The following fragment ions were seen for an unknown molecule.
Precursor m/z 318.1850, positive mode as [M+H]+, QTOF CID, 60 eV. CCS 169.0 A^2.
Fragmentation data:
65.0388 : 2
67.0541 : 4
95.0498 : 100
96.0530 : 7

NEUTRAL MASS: 317.1773
FRAGMENTS: 95.0498 C6H7O+; 67.0541 C5H7+
FORMULA: C14H27N3O3S
SMILES: CN(C)CCN(Cc1ccc(C)o1)S(=O)(=O)N(CC)CC
NAME: {[2-(dimethylamino)ethyl][(5-methylfuran-2-yl)methyl]sulfamoyl}diethylamine
